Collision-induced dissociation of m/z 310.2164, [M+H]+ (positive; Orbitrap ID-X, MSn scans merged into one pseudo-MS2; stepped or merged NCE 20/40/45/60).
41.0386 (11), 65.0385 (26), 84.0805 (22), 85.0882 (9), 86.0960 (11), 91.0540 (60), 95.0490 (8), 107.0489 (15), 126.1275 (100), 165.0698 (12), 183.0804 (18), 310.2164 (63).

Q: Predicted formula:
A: C21H27NO
Q: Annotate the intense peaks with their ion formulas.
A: 183.0804 C13H11O+; 165.0698 C13H9+; 126.1275 C8H16N+; 107.0489 C7H7O+; 91.0540 C7H7+; 84.0805 C5H10N+; 65.0385 C5H5+; 41.0386 C3H5+
Q: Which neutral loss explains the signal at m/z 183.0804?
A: C8H17N
Q: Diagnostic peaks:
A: 91.0540 = benzyl/tropylium; 84.0805 = tetrahydropyridinium (piperidine type)
Q: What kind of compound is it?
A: Benzene and substituted derivatives / Diphenylmethanes
Q: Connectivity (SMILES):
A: CC(COc1ccccc1Cc1ccccc1)N1CCCCC1
Q: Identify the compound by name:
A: Benproperine
